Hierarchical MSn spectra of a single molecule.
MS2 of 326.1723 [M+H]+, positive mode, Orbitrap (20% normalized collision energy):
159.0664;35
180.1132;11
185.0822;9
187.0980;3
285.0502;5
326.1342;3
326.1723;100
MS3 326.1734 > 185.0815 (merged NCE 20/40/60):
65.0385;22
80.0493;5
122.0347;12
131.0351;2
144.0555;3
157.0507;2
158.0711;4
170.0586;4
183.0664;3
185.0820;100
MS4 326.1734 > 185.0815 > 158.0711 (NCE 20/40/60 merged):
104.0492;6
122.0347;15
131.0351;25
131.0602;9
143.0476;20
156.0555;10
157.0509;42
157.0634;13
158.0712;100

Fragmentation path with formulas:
C16H20N7O+ -(C6H11N3O)-> C10H9N4+ -(CHN)-> C9H8N3+
1. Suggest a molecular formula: C16H19N7O
2. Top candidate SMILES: Cn1nc(C2CCN(c3nccc(C#N)n3)CC2)n(C2CC2)c1=O
